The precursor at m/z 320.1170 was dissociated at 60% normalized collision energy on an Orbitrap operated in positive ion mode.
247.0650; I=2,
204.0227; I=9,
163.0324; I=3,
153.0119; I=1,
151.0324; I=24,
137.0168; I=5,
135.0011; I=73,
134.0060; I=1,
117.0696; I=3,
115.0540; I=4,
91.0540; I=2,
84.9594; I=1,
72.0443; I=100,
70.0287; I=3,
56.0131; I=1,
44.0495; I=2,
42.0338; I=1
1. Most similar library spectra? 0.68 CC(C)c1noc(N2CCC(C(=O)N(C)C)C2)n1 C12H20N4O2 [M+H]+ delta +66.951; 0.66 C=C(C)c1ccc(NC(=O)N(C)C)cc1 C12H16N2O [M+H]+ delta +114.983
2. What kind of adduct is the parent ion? [M+H]+
3. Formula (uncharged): C14H17N5O2S
4. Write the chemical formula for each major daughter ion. 204.0227 C9H6N3OS+; 135.0011 C6H3N2S+; 72.0443 C3H6NO+
5. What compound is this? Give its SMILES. CN(C)C(=O)N1CCN(C(=O)c2ncnc3ccsc23)CC1
